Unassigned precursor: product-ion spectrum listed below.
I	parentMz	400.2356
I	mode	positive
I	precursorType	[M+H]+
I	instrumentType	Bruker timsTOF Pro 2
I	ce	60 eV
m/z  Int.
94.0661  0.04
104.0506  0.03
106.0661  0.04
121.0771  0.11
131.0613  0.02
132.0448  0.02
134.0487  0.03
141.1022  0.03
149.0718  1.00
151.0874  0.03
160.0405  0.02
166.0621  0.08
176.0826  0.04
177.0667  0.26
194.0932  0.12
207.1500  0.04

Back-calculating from [M+H]+, 400.2356 - 1.0073 yields a neutral mass of 399.2283 Da.
The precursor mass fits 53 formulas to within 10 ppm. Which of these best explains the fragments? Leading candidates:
C21H29N5O3 +3.2 ppm, 100%
C16H30ClN9O +5.4 ppm, 100%
C15H30N9O2P +5.8 ppm, 100%
Fragment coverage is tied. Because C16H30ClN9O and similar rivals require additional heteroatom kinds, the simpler C21H29N5O3 is chosen (+3.2 ppm; RDBE 10).
Product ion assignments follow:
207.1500 C12H19N2O+, loss of C9H11N3O2
194.0932 C9H12N3O2+, loss of C12H18N2O
177.0667 C9H9N2O2+, loss of C12H21N3O
176.0826 C9H10N3O+, loss of C12H20N2O2
166.0621 C7H8N3O2+, loss of C14H22N2O
149.0718 C8H9N2O+, loss of C13H21N3O2
121.0771 C7H9N2+, loss of C14H21N3O3
106.0661 C7H8N+, loss of C14H22N4O3
94.0661 C6H8N+, loss of C15H22N4O3
Annotation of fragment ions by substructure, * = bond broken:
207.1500 *C1CCC(N2CCN3C(=O)CCC3C2)C1
194.0932 *NC(=O)c1cc(O)nc2c1CCCN2
177.0667 *C(=O)c1cc(O)nc2c1CCCN2
176.0826 *NC(=O)c1cc(*)nc2c1CCCN2
Structure: O=C(NC1CCC(N2CCN3C(=O)CCC3C2)C1)c1cc(O)nc2c1CCCN2 (C21H29N5O3).
